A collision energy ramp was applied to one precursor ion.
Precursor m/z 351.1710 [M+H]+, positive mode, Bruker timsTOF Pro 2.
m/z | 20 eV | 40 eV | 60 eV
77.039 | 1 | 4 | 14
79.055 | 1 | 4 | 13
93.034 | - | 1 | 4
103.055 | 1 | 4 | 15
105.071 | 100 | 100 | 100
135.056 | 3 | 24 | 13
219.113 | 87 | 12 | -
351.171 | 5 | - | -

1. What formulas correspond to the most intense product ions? 219.113 C12H15N2O2+; 135.056 C7H7N2O+; 105.071 C8H9+; 103.055 C8H7+; 79.055 C6H7+; 77.039 C6H5+
2. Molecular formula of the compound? C21H22N2O3
3. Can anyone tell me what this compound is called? 3-[4-(oxan-4-yloxy)phenyl]-5-(1-phenylethyl)-1,2,4-oxadiazole
4. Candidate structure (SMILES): CC(c1ccccc1)c1nc(-c2ccc(OC3CCOCC3)cc2)no1
